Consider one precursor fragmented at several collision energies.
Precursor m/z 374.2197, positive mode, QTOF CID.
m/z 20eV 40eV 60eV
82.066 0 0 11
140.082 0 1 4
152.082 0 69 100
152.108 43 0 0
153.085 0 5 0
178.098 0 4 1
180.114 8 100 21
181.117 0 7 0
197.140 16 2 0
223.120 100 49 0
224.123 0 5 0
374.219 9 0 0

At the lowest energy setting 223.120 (C10H15N4O2+) is the base peak; at the highest, 152.082 (C7H10N3O+) is.
Adduct	[M+H]+
Fragments	223.120 C10H15N4O2+, 197.140 C9H17N4O+, 180.114 C9H14N3O+, 152.108 C9H14NO+, 152.082 C7H10N3O+
Formula	C19H27N5O3
Name	1-[2-(3-methylphenoxy)ethyl]-3-(3-{3-oxo-2H,3H,5H,6H,7H,8H-[1,2,4]triazolo[4,3-a]pyridin-2-yl}propyl)urea
Smiles	Cc1cccc(OCCNC(=O)NCCCn2nc3n(c2=O)CCCC3)c1
